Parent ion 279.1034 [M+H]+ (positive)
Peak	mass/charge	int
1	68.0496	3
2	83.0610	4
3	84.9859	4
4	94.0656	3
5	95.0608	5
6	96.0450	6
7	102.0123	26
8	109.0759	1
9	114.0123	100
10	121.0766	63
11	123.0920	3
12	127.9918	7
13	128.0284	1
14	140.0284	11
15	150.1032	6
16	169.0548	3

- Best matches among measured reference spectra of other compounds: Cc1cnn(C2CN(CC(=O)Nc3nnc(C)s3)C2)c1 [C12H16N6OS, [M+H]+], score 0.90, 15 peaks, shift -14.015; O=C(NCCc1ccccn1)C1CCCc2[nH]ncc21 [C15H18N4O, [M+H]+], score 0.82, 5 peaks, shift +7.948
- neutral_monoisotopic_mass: 278.0950
- Formulas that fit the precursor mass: C16H11FN4 (-2.3 ppm), C11H14N6OS (+4.1 ppm), C16H16F2S (+7.4 ppm); 31 CHNOPSFCl formulas within 10 ppm
- what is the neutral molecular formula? C11H14N6OS
- Fragment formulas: 150.1032 C8H12N3+, 127.9918 C3H2N3OS+, 121.0766 C7H9N2+, 114.0123 C3H4N3S+, 102.0123 C2H4N3S+, 96.0450 C5H6NO+, 95.0608 C5H7N2+, 84.9859 C2HN2S+
- Structure, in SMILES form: Cc1cnn(C2CN(CC(=O)Nc3nncs3)C2)c1
- MS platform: Bruker timsTOF Pro 2
- Energy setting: 40 eV
- Collision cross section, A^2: 165.3
